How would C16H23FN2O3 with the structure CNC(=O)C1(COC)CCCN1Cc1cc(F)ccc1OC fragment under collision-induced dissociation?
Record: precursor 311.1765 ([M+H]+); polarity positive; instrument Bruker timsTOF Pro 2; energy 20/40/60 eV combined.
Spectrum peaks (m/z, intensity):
109.045	100	C7H6F+
139.056	89	C8H8FO+
252.140	35	C14H19FNO2+
311.177	29	C16H24FN2O3+
83.029	17	C5H4F+
111.061	10	C7H8F+
279.151	5	C15H20FN2O2+
114.092	3	C6H12NO+
Ion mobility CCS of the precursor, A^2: 168.4
